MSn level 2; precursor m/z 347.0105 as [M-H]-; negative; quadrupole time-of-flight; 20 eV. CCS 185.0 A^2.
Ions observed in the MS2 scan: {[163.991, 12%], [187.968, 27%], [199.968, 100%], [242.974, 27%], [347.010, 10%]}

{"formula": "C15H10Cl2N4O2", "fragments": "199.968 C8H4Cl2NO-, 187.968 C7H4Cl2NO-, 163.991 C8H3ClNO-", "smiles": "O=C(NCc1nc(-c2ccccn2)no1)c1ccc(Cl)c(Cl)c1"}
